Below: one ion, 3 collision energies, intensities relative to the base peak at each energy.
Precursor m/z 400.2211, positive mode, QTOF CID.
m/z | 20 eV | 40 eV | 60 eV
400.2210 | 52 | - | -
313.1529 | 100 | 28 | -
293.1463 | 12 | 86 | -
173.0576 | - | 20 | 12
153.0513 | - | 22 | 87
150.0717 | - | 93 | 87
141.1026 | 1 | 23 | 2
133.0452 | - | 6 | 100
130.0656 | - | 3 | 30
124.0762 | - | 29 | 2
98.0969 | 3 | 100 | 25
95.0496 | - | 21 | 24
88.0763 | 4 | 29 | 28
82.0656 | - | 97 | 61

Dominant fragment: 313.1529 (C16H20F3N2O+) at low energy, 133.0452 (C9H6F+) at high energy.
ADDUCT	[M+H]+
FORMULA	C20H28F3N3O2
SMILES	CC(NC(=O)N1CCC(C)(N2CCOCC2)CC1)c1ccccc1C(F)(F)F
